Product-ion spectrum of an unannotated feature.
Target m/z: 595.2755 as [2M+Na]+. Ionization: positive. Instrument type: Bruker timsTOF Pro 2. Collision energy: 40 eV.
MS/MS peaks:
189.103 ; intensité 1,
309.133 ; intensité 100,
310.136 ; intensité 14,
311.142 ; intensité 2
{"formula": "C15H18N4O2", "smiles": "CCCn1c(=O)n(Cc2noc(CC)n2)c2ccccc21"}
